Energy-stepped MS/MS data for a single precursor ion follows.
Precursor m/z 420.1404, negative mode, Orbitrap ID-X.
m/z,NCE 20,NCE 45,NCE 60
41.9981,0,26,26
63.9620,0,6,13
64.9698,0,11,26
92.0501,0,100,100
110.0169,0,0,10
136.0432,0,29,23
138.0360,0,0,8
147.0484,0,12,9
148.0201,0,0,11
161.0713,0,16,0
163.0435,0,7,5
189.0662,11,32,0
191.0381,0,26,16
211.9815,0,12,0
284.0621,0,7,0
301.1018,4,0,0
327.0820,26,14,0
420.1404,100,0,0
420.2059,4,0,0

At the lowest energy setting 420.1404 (C20H23FN3O4S-) is the base peak; at the highest, 92.0501 (C6H6N-) is.
Question: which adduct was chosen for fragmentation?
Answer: [M-H]-
Question: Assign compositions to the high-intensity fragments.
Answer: 327.0820 C14H16FN2O4S-, 189.0662 C10H9N2O2-, 161.0713 C9H9N2O-, 136.0432 C4H10NO2S-, 92.0501 C6H6N-, 64.9698 HO2S-, 63.9620 O2S-, 41.9981 CNO-
Question: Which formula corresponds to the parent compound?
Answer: C20H24FN3O4S
Question: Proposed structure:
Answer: CCN(CC)S(=O)(=O)c1cc(C(=O)NC(C)C(=O)Nc2ccccc2)ccc1F
